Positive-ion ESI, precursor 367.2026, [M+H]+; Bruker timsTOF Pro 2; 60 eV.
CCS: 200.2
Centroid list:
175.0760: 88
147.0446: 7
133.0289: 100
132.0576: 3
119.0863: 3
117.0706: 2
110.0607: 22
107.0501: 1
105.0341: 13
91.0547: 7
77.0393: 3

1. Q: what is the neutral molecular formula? C22H26N2O3
2. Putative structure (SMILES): Cc1cnccc1OC1CCN(C(=O)c2cccc3c2OCC3(C)C)CC1
3. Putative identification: 4-{[1-(3,3-dimethyl-2,3-dihydro-1-benzofuran-7-carbonyl)piperidin-4-yl]oxy}-3-methylpyridine
